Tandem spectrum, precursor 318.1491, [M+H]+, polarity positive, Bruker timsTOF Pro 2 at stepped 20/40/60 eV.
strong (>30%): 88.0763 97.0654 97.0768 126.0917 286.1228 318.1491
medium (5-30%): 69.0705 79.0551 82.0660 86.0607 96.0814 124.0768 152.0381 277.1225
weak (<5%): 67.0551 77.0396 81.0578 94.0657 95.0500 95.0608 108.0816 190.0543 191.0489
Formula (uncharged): C13H23N3O4S
What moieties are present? methoxy; nitrile; sulfonamide; pyrrolidine
Canonical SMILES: COCCN(CCC#N)S(=O)(=O)N1CCC2(CCOC2)C1
What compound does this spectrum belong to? 3-[(2-methoxyethyl)({2-oxa-7-azaspiro[4.4]nonane-7-sulfonyl})amino]propanenitrile
